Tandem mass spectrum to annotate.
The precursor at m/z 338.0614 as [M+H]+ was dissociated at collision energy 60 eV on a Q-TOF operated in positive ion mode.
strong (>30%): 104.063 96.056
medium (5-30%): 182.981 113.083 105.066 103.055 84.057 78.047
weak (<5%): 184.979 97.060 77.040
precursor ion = C13H17BrN5O+
formula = C13H16BrN5O
groups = urea, benzene ring, aryl bromide
smiles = Cc1nc(CNC(=O)NC(C)c2ccc(Br)cc2)n[nH]1
